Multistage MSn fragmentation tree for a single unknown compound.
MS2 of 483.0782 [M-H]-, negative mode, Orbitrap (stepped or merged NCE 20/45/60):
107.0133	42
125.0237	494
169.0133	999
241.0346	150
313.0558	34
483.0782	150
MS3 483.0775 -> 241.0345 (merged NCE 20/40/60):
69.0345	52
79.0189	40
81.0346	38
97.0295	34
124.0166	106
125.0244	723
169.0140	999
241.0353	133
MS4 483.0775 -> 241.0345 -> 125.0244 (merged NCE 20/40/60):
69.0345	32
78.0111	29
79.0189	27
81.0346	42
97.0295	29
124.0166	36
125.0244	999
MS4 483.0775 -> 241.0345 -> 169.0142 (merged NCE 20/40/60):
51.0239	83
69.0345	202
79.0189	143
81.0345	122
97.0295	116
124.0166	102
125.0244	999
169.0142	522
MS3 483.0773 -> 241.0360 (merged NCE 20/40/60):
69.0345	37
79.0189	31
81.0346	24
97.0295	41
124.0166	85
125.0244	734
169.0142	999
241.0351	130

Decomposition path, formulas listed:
C20H19O14- -(C10H10O7)-> C10H9O7- -(C4H4O4)-> C6H5O3-
C20H19O14- -(C10H10O7)-> C10H9O7- -(C3H4O2)-> C7H5O5-
Q: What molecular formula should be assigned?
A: C20H20O14
Q: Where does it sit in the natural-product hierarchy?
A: Shikimates and Phenylpropanoids > Phenolic acids (C6-C1)
Q: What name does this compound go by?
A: Hamamelitannin
Q: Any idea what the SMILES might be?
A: C(=O)(OCC1(O)C(O)OC(COC(=O)c2cc(O)c(O)c(O)c2)C1O)c1cc(O)c(O)c(O)c1
Q: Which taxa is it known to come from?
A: Hamamelis virginiana, Castanea crenata
